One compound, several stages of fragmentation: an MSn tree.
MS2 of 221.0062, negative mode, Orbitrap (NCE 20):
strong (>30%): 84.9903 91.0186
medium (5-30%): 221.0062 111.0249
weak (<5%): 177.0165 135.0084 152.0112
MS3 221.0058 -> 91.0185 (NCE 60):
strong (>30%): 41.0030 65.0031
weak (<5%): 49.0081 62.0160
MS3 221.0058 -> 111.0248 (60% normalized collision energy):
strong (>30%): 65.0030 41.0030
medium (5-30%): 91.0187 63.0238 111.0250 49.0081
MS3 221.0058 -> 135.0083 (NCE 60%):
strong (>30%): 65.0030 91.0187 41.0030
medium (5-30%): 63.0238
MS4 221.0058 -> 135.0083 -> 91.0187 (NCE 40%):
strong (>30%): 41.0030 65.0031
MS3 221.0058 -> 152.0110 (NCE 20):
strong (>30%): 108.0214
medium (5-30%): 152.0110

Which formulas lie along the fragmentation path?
C8H4F3O4- -(C2HF3O3)-> C6H3O-
C8H4F3O4- -(CHF3O)-> C7H3O3- -(CO2)-> C6H3O-
C8H4F3O4- -(CF3)-> C7H4O4-
1. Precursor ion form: [M-H]-
2. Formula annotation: C8H5F3O4
3. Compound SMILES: O=C(O)c1cccc(O)c1OC(F)(F)F
4. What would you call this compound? 3-hydroxy-2-(trifluoromethoxy)benzoic acid
